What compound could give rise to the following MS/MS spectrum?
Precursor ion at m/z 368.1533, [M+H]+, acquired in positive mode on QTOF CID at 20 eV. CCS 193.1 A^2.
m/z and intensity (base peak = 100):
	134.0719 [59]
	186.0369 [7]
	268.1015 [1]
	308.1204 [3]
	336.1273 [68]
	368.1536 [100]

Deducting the [M+H]+ adduct from the precursor gives 368.1533 - 1.0073 = 367.1460 Da.
Formula: C16H19F2N5O3, +1.2 ppm, RDBE 9 (one of 74 candidates at 10 ppm).
Fragment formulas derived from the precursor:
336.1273 C15H16F2N5O2+, loss of methanol (CH4O)
186.0369 C8H6F2NO2+, loss of C8H14N4O
Output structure COCc1nc2n(n1)CC(NC(=O)c1ccc(OCC(F)F)nc1)CC2, formula C16H19F2N5O3.
